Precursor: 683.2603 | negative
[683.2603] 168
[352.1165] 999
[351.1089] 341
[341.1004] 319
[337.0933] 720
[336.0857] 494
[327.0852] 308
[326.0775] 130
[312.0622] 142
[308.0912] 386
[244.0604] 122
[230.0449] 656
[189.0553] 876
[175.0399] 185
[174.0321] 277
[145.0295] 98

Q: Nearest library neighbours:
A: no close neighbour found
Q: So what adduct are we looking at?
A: [M-H]-
Q: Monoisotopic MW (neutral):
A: 684.2683
Q: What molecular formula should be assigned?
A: C38H40N2O10
Q: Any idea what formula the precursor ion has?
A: C38H39N2O10-
Q: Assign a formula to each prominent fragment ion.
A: 308.0912 C18H14NO4-; 189.0553 C11H9O3-; 175.0399 C10H7O3-; 174.0321 C10H6O3-; 145.0295 C9H5O2-
Q: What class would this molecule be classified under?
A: Lignans, neolignans and related compounds > Aryltetralin lignans
Q: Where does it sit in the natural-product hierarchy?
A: Shikimates and Phenylpropanoids > Lignans
Q: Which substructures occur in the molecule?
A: amide; phenol; methoxy; benzene ring
Q: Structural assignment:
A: COc1cc(C2c3c(cc(OC)c(O)c3OC)C=C(C(=O)NCCc3ccc(O)cc3)C2C(=O)NCCc2ccc(O)cc2)cc(OC)c1O
Q: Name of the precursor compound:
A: C38H40N2O10
Q: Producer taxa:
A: Monascus pilosus, Litsea hypophaea
Q: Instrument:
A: Orbitrap ID-X
Q: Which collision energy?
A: merged NCE 20/45/60
